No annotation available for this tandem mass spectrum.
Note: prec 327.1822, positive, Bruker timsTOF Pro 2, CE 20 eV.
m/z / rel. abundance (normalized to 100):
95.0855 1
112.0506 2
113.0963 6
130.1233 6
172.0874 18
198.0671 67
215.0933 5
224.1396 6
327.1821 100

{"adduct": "[M+H]+", "precursor_ion": "C18H23N4O2+", "fragments": "198.0671 C11H8N3O+; 172.0874 C10H10N3+; 130.1233 C7H16NO+", "formula": "C18H22N4O2", "rdbe": "10", "smiles": "CC(NC(=O)Nc1cnc(-c2ccccc2)nc1)C1CCOCC1", "name": "1-[1-(oxan-4-yl)ethyl]-3-(2-phenylpyrimidin-5-yl)urea"}
